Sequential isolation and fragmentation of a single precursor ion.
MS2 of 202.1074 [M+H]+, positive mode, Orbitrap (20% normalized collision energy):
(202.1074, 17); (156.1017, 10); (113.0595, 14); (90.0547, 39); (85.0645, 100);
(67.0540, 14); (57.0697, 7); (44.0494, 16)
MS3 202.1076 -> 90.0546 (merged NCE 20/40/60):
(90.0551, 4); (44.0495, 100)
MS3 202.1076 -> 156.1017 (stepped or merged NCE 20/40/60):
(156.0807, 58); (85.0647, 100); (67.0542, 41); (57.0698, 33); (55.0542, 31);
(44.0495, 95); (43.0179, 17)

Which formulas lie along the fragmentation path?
C9H16NO4+ -(C6H8O2)-> C3H8NO2+
C9H16NO4+ -(CH2O2)-> C8H14NO2+
Question: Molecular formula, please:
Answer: C9H15NO4
Question: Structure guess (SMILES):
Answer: CC(NC(=O)C1CCOCC1)C(=O)O
